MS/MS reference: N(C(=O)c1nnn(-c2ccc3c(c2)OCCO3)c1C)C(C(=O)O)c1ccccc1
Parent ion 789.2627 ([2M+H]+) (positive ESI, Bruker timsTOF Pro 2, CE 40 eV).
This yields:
(106.065;34)|(190.087;105)|(216.066;76)|(244.073;39)|(261.099;188)|(262.082;33)|(349.130;438)|(395.135;999)
Collision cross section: 285.4
